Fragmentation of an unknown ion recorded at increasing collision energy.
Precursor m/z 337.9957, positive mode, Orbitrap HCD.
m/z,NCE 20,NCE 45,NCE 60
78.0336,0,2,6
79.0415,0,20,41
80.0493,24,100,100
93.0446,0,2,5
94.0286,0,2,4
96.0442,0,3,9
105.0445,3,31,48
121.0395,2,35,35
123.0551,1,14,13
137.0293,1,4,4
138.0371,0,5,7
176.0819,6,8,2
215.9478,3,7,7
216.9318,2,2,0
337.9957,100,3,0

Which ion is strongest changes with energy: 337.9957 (C13H13BrN3OS+) at the low end, 80.0493 (C5H6N+) at the high end.
1. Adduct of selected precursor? [M+H]+
2. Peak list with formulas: 123.0551 C6H7N2O+; 121.0395 C6H5N2O+; 105.0445 C6H5N2+; 80.0493 C5H6N+; 79.0415 C5H5N+
3. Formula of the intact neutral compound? C13H12BrN3OS
4. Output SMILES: CCC(=NNC(=O)c1cccnc1)c1ccc(Br)s1
